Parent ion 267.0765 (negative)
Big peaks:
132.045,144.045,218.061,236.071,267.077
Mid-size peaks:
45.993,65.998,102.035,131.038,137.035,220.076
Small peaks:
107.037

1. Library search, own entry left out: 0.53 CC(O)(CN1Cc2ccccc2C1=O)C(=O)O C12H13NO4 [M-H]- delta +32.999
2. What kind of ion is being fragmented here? [M-H]-
3. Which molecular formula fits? C15H12N2O3
4. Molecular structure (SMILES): O=C(C=CNc1cccc([N+](=O)[O-])c1)c1ccccc1
5. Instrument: Orbitrap ID-X, MSn scans merged into one pseudo-MS2
6. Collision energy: NCE 20/40/45/60 merged
